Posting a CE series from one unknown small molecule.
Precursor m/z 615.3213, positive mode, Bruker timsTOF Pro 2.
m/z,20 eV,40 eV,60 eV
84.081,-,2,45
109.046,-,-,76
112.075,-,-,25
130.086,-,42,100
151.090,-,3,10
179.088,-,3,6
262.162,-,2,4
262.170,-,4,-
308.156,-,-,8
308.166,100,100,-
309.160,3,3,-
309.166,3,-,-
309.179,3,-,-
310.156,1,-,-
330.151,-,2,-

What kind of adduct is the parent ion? [2M+H]+
Note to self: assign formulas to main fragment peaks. 151.090 C10H12F+, 130.086 C6H12NO2+, 112.075 C6H10NO+, 84.081 C5H10N+
Determine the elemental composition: C17H22FNO3
What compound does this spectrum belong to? 1-[4-(2-fluorophenyl)-2-methylbutanoyl]-3-methylpyrrolidine-3-carboxylic acid
Proposed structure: c1ccc(CCC(C)C(=O)N2CCC(C)(C(=O)O)C2)c(F)c1
